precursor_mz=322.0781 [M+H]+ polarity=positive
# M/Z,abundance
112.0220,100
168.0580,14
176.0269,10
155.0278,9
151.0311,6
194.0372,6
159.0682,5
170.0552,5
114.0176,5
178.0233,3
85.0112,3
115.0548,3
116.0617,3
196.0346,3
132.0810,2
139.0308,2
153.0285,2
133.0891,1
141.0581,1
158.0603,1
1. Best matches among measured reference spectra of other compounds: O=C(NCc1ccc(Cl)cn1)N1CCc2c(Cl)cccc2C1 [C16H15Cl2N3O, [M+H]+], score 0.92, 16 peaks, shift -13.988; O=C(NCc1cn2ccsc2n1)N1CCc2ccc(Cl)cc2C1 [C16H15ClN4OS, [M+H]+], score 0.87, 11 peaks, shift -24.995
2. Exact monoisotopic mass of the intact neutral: 321.0703
3. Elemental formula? C15H16ClN3OS
4. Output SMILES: Cc1cnc(CNC(=O)N2CCc3cc(Cl)ccc3C2)s1
5. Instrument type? Bruker timsTOF Pro 2
6. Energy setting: 40 eV
7. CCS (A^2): 177.7
